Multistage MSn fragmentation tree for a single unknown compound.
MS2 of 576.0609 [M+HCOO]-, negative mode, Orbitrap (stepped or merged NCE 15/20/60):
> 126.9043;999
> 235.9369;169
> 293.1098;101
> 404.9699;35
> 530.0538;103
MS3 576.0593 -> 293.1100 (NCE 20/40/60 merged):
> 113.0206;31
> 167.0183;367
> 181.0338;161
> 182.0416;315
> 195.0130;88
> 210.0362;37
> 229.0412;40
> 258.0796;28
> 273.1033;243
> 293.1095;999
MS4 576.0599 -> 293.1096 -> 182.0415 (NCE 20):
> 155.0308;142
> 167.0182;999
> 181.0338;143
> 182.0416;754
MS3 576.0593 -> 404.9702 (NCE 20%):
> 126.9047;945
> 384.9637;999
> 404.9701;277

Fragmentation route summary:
C22H22F3IN3O4- -(C5H14FNO4)-> C17H8F2IN2-
Q: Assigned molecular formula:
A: C21H21F3IN3O2
Q: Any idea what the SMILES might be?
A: O=C(c1ccc(F)c(F)c1Nc1ccc(I)cc1F)N1CC(O)(C2CCCCN2)C1
Q: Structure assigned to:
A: Cobimetinib
